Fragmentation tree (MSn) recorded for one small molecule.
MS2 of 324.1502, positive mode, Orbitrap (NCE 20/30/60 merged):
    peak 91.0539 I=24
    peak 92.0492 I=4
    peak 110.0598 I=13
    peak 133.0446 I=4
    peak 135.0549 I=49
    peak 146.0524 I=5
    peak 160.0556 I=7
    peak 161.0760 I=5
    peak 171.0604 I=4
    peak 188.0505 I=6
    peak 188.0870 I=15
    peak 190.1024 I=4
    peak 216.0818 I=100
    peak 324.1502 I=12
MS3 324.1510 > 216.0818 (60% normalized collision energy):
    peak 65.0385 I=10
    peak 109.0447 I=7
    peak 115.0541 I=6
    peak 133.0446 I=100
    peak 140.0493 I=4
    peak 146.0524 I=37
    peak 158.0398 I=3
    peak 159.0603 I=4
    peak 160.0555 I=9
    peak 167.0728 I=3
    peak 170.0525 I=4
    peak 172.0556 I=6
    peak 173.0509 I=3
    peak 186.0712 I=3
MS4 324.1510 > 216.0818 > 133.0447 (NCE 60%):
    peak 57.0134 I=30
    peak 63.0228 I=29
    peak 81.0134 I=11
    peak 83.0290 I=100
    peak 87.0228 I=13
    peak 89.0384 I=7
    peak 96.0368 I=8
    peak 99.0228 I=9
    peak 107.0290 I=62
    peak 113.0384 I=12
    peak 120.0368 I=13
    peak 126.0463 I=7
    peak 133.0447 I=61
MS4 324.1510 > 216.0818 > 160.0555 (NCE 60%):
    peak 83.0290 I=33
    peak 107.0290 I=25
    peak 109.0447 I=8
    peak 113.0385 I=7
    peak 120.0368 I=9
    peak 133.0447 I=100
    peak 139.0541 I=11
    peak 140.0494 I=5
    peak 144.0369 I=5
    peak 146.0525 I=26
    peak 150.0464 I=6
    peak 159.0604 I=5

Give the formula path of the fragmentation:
C19H19FN3O+ -(C6H8N2)-> C13H11FNO+ -(C3H4O)-> C10H7FN+
Adduct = [M+H]+
Formula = C19H18FN3O
Smiles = CCn1cc(-c2ccc(F)cc2)cc1C(=O)NCc1ccccn1
Name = 1-ETHYL-4-(4-FLUOROPHENYL)-N-[(PYRIDIN-2-YL)METHYL]-1H-PYRROLE-2-CARBOXAMIDE
